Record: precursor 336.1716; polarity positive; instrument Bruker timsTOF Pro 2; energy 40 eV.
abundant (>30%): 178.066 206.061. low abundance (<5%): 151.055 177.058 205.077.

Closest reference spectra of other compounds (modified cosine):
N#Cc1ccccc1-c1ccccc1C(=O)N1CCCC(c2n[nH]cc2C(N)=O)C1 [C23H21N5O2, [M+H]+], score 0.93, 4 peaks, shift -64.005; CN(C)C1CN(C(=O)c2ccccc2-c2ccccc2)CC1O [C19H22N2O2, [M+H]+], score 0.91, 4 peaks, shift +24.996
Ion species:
[M+H]+
Candidate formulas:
C15H24F3N3S (+0.1 ppm), C14H26ClF4NO (+1.2 ppm), C20H21N3O2 (+2.8 ppm), C13H18FN9O (+7.4 ppm), C10H25N9S2 (-9.3 ppm); 36 CHNOPSFCl formulas within 10 ppm
Formula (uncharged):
C20H21N3O2
Q: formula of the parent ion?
C20H22N3O2+
Can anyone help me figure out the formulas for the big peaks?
206.061 C14H8NO+; 178.066 C13H8N+; 151.055 C12H7+
What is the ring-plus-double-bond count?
12
Which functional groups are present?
amide; nitrile; benzene ring
Connectivity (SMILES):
CNC(=O)C(C)(C)CNC(=O)c1ccccc1-c1ccccc1C#N
